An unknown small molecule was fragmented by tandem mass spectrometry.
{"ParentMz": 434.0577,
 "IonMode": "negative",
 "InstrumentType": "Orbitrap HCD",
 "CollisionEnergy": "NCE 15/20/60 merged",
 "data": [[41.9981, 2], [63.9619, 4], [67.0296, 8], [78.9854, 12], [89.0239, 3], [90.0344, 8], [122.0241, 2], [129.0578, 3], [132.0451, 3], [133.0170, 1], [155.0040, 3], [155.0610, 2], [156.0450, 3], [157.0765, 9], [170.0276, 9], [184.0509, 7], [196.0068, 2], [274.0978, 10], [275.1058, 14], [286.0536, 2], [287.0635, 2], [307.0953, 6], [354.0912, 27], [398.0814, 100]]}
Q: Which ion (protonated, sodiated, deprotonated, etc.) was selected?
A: [M+Cl]-
Q: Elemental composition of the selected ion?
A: C19H17ClN3O5S-
Q: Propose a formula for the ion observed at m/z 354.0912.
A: C18H16N3O3S-
Q: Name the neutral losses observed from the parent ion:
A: ClH (hydrogen chloride) to 398.0814
Q: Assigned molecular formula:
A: C19H17N3O5S
Q: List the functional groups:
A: carboxylic acid; amide; sulfone; benzene ring; pyrazole
Q: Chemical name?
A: 3-methanesulfonyl-5-{4-[(1H-pyrazol-1-yl)methyl]benzamido}benzoic acid
Q: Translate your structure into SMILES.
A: CS(=O)(=O)c1cc(NC(=O)c2ccc(Cn3cccn3)cc2)cc(C(=O)O)c1
